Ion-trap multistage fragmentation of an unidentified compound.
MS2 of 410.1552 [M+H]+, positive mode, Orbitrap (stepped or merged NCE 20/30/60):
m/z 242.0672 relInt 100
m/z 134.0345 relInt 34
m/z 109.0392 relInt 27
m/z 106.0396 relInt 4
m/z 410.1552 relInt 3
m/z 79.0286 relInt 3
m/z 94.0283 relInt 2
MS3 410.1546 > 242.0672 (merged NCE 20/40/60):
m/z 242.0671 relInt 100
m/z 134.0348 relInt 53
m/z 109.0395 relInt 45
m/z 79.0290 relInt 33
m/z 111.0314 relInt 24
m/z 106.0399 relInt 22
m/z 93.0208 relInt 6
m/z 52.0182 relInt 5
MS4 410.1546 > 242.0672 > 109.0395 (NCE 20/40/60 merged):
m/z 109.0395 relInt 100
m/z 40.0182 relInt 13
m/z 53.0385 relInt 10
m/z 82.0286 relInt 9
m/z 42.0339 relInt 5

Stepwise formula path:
C17H19F3N7O2+ -(C6H11F3N2)-> C11H8N5O2+ -(C6H3N3O)-> C5H5N2O+
Q: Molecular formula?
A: C17H18F3N7O2
Q: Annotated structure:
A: c1(-n2ncc(C(=O)N3CCN(CC(F)(F)F)CC3)c2C)nn2cccc2c(=O)[nH]1
